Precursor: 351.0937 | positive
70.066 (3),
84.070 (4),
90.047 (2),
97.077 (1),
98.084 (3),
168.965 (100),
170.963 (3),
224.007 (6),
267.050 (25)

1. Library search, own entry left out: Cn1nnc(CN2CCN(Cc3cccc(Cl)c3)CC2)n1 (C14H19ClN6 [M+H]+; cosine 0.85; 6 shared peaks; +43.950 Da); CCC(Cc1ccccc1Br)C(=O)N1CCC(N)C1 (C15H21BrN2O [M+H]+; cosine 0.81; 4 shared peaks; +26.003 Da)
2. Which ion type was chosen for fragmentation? [M+H]+
3. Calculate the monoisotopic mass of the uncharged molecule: 350.0855
4. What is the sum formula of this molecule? C14H19BrN6
5. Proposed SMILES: Cn1nnc(CN2CCN(Cc3ccc(Br)cc3)CC2)n1
6. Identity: 1-[(4-bromophenyl)methyl]-4-[(2-methyl-2H-1,2,3,4-tetrazol-5-yl)methyl]piperazine
7. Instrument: Bruker timsTOF Pro 2
8. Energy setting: 40 eV
9. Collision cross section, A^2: 173.4
